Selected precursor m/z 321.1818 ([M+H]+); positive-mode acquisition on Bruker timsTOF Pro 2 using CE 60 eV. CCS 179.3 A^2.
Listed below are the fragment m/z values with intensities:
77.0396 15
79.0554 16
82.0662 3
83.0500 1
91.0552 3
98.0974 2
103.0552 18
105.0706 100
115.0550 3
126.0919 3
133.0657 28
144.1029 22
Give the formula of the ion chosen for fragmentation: C17H25N2O4+. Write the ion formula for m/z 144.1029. C7H14NO2+. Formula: C17H24N2O4. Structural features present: amide; alcohol; tertiary amine; benzene ring; pyrrolidine. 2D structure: c1ccc2c(c1)C(NC(=O)C(C)N1CC(O)CC1CO)CCO2.
